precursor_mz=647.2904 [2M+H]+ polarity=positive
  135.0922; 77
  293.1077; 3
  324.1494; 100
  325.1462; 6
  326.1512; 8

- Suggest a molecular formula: C14H21N5O2S
- Structure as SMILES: Cc1nc(S(=O)(=O)N(C)Cc2cn3c(n2)CCCC3)cn1C
- Instrument: Bruker timsTOF Pro 2
- CE: 40 eV
- CCS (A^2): 252.9
